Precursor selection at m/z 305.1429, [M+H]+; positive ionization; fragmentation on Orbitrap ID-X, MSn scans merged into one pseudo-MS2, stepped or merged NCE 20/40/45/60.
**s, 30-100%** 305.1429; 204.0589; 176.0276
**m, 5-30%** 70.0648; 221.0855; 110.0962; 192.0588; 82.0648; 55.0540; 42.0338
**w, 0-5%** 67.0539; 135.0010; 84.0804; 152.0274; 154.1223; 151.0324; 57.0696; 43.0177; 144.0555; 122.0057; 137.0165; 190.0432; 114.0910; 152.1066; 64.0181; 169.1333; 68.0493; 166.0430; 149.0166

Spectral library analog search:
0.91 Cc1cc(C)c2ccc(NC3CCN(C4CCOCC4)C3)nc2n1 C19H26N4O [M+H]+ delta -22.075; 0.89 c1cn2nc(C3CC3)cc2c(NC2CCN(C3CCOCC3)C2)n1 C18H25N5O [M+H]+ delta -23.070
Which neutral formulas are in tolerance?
C15H20N4OS (-0.5 ppm), C9H19F3N4O4 (-0.7 ppm), C11H23ClF2N2O3 (-3.0 ppm); 16 CHNOPSFCl formulas within 5 ppm
What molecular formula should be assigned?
C15H20N4OS
Which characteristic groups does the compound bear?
tertiary amine; pyrrolidine; thiophene; pyrimidine
Record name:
1-(oxan-4-yl)-N-{thieno[3,2-d]pyrimidin-4-yl}pyrrolidin-3-amine
Annotated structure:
c1nc(NC2CCN(C3CCOCC3)C2)c2sccc2n1
